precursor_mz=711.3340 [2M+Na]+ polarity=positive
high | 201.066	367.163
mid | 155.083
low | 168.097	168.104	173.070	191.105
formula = C19H24N2O4
fragments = 367.163 C19H24N2NaO4+; 201.066 C11H9N2O2+
rdbe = 9
groups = amide; alcohol; methoxy; benzene ring
smiles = COc1ccccc1CC(C)CC(=O)N1CC(c2cc(CO)on2)C1
instrument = Bruker timsTOF Pro 2
collision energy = 60 eV
ccs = 259.9
